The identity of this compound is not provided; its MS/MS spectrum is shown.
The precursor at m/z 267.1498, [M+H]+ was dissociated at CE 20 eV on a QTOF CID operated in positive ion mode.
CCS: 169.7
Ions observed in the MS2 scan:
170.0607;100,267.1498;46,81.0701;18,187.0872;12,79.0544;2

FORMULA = C17H18N2O
SMILES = CC12CC(CN1C(=O)c1ccc(C3(C#N)CC3)cc1)C2
NAME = 1-(4-{1-methyl-2-azabicyclo[2.1.1]hexane-2-carbonyl}phenyl)cyclopropane-1-carbonitrile
